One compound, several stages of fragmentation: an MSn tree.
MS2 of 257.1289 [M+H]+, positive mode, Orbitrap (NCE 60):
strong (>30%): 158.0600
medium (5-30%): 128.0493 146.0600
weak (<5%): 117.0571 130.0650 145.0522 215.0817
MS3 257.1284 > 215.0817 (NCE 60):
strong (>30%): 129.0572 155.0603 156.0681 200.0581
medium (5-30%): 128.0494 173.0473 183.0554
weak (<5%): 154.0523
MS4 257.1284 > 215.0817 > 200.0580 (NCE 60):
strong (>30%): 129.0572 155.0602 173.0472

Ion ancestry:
C15H17N2O2+ -(C3H6)-> C12H11N2O2+ -(CH3)-> C11H8N2O2+
{"formula": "C15H16N2O2", "smiles": "CC1CN(C(=O)COc2cccc3cccnc23)C1"}
